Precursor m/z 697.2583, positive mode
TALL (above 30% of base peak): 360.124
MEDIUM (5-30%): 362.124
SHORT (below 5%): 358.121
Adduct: [2M+Na]+
What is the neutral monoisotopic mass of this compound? 337.1348
Candidate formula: C17H23NO4S
MS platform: Bruker timsTOF Pro 2
Which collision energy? 40 eV
Collision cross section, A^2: 251.2
